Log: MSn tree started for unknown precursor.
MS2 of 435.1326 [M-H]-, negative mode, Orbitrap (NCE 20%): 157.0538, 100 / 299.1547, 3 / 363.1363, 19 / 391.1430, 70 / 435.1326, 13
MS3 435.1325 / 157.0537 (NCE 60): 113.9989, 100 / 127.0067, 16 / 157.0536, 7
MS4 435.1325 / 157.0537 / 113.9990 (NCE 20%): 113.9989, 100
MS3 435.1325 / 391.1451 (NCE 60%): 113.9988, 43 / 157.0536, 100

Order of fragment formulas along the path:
C22H20ClN6O2-, minus C15H10N4O2 gives C7H10ClN2-, minus C3H7 gives C4H3ClN2-
C22H20ClN6O2-, minus CO2 gives C21H20ClN6-
FORMULA: C22H21ClN6O2
SMILES: CCCCc1nc(Cl)c(C(=O)O)n1Cc1ccc(-c2ccccc2-c2nn[nH]n2)cc1
NAME: Losartan carboxylic acid
